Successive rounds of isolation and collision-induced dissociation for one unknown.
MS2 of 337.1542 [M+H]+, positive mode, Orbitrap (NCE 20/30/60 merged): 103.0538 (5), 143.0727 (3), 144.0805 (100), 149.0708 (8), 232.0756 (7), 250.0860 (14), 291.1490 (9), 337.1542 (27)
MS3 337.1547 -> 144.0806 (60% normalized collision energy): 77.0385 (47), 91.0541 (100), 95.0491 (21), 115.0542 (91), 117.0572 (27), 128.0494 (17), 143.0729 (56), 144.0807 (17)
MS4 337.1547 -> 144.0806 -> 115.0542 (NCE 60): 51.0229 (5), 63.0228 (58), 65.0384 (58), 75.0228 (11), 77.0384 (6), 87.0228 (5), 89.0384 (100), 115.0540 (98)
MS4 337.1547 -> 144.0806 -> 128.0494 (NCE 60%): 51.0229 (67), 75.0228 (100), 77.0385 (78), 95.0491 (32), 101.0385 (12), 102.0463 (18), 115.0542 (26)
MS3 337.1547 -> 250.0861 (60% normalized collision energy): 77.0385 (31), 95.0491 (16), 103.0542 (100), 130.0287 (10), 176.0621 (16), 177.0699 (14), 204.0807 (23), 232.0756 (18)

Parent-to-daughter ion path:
C20H21N2O3+ -(C10H11NO3)-> C10H10N+ -(CH3N)-> C9H7+
C20H21N2O3+ -(C10H11NO3)-> C10H10N+ -(CH4)-> C9H6N+
formula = C20H20N2O3
class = Organic acids and derivatives > Carboxylic acids and derivatives > Amino acids, peptides, and analogues
smiles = c12ccccc1n(CC(=O)NC(Cc1ccccc1)C(=O)O)c(C)c2
name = EiM08-12773
